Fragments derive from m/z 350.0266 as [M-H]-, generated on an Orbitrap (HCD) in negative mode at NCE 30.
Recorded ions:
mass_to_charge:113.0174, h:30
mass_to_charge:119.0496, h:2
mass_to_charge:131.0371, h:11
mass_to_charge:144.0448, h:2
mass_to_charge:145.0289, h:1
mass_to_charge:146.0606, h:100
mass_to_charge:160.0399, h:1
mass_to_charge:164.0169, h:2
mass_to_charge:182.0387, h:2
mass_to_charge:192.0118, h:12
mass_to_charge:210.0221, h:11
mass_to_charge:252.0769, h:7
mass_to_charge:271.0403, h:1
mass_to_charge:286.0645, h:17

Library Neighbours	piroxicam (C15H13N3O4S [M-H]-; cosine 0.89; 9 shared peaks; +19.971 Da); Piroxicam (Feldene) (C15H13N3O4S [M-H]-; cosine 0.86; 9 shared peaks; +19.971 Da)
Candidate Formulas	C15H12ClFN3O2P (-0.3 ppm), C13H15ClFNO5S (-1.3 ppm), C14H13N3O4S2 (-2.5 ppm), C14H10F5NO2S (-3.9 ppm); 58 CHNOPSFCl formulas within 5 ppm
Formula	C14H13N3O4S2
Class	Benzothiazines
Name	meloxicam
Smiles	c12ccccc1C(O)=C(C(=O)Nc1ncc(C)s1)N(C)S2(=O)=O
